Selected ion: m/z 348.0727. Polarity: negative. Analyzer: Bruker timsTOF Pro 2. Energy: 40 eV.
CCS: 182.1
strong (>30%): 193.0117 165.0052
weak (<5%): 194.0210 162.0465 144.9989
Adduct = [M-H]-
Neutral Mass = 349.0797
Precursor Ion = C18H11FN5S-
Fragments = 162.0465 C8H5FN3-
Formula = C18H12FN5S
Smiles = N#Cc1c(CSc2nnc(-c3ccccc3F)[nH]2)cn2ccccc12
Name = 2-({[5-(2-fluorophenyl)-4H-1,2,4-triazol-3-yl]sulfanyl}methyl)indolizine-1-carbonitrile
